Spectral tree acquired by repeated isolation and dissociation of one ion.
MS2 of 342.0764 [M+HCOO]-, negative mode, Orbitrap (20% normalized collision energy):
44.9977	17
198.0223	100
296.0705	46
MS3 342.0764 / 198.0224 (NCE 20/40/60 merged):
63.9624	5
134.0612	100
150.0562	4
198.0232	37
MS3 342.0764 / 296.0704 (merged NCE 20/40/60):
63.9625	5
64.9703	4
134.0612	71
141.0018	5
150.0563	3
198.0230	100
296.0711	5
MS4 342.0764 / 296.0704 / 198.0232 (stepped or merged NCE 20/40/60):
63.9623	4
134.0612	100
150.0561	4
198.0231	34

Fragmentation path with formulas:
C13H16N3O6S-, minus C5H8N2O3 gives C8H8NO3S-
C13H16N3O6S-, minus CH2O2 gives C12H14N3O4S-, minus C4H6N2O gives C8H8NO3S-
Q: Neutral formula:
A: C12H15N3O4S
Q: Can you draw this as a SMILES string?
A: CNC(=O)c1cccc(S(=O)(=O)N2CCNC(=O)C2)c1
